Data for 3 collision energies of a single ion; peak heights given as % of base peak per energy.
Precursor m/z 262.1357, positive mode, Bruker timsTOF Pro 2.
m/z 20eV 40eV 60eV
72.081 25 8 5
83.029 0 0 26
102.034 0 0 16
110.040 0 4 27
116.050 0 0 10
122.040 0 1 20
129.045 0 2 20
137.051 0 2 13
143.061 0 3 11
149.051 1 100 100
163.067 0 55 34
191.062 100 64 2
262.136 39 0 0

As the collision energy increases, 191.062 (C10H8FN2O+) gives way to 149.051 (C8H6FN2+) as the dominant ion.
Identify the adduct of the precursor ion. [M+H]+. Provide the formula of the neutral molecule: C14H16FN3O. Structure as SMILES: c1(F)cccc2[nH]c(CCC(=O)N3CCCC3)nc12. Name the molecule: 3-(4-fluoro-1H-1,3-benzodiazol-2-yl)-1-(pyrrolidin-1-yl)propan-1-one.
